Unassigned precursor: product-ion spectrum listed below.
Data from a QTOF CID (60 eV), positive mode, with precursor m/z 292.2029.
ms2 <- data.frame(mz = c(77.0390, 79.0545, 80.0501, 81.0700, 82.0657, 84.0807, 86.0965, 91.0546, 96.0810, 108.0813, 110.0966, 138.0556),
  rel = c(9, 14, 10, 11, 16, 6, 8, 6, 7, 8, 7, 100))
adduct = [M+H]+
formula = C16H25N3O2
smiles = C1CC2CN(CC)CCC1N2C(=O)c1cc(C(C)C)on1
name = 3-ethyl-9-[5-(propan-2-yl)-1,2-oxazole-3-carbonyl]-3,9-diazabicyclo[4.2.1]nonane
